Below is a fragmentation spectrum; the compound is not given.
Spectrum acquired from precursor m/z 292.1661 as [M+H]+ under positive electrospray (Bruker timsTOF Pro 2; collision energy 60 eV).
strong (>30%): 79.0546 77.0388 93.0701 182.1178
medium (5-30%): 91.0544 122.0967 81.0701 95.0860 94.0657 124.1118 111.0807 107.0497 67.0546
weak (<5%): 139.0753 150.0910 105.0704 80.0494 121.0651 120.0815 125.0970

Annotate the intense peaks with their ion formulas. 182.1178 C10H16NO2+; 93.0701 C7H9+; 91.0544 C7H7+; 79.0546 C6H7+; 77.0388 C6H5+. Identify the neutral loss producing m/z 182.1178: C5H6N2O. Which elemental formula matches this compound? C15H21N3O3. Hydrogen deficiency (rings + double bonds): 7. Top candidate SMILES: COC(=O)C12CCCC1CN(Cc1nc(C3CC3)no1)C2.
